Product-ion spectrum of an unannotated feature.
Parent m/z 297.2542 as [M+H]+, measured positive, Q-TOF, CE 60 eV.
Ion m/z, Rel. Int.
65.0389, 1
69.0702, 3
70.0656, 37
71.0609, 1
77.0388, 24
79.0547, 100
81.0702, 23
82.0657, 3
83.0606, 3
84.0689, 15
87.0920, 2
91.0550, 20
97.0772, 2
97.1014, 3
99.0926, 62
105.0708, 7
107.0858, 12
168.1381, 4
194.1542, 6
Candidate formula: C17H32N2O2. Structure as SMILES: CC(C)(O)CCN1CCN(C(=O)CCC2CCCC2)CC1. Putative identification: 3-cyclopentyl-1-[4-(3-hydroxy-3-methylbutyl)piperazin-1-yl]propan-1-one.
